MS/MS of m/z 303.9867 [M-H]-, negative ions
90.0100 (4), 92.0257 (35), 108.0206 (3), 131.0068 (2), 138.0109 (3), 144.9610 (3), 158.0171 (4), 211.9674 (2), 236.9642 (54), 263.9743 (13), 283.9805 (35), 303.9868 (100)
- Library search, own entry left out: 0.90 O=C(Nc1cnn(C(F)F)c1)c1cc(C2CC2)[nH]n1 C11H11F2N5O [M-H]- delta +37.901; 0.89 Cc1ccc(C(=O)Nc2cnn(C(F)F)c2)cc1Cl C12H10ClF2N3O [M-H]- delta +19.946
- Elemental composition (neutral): C11H7Cl2F2N3O
- Structure, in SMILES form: O=C(Nc1cnn(C(F)F)c1)c1cc(Cl)cc(Cl)c1
- Instrument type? Bruker timsTOF Pro 2
- Energy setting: stepped 20/40/60 eV
- CCS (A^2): 161.3
